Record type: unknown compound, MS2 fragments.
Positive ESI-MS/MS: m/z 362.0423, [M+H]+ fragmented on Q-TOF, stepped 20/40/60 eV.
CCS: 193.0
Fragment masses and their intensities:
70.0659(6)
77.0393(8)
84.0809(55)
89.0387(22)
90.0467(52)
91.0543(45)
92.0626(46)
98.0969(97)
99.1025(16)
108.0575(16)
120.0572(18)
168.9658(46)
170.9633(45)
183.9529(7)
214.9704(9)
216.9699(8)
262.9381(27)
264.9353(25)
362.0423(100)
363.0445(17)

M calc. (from [M+H]+): 362.0423 - 1.0073 = 361.0350 Da
Elemental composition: C14H20BrNO3S, +0.8 ppm, RDBE 5.
Breaking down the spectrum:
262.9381 C8H8BrO3S+, loss of C6H13N
168.9658 C7H6Br+, loss of C7H15NO3S
120.0572 C8H8O+, loss of C6H13BrNO2S
98.0969 C6H12N+, loss of C8H9BrO3S
92.0626 C7H8+, loss of C7H13BrNO3S
91.0543 C7H7+, loss of C7H14BrNO3S
90.0467 C7H6+, loss of C7H15BrNO3S
89.0387 C7H5+, loss of C7H16BrNO3S
84.0809 C5H10N+, loss of C9H11BrO3S; tetrahydropyridinium (piperidine type)
Assigned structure O(C)c1cc(C)c(Br)cc1S(=O)(=O)N1CCCC(C)C1; molecular formula C14H20BrNO3S.
